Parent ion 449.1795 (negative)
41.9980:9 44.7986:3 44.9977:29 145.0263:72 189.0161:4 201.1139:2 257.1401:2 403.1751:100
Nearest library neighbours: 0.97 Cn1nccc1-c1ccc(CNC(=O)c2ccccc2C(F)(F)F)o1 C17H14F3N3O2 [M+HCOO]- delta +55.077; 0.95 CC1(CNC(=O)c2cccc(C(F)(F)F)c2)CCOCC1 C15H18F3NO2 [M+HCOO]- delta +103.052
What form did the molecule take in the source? [M+HCOO]-
Which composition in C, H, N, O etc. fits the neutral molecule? C21H23F3N4O
Which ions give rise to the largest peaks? 403.1751 C21H22F3N4O-; 41.9980 CNO-
Which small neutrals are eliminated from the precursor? CH2O2 (formic acid from the adduct) to 403.1751
Key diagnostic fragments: 41.9980 = cyanate
Can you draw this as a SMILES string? O=C(NC1CCN(c2cc3c(nn2)CCCC3)CC1)c1cccc(C(F)(F)F)c1
MS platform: Orbitrap ID-X
Collision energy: merged NCE 15/20/60
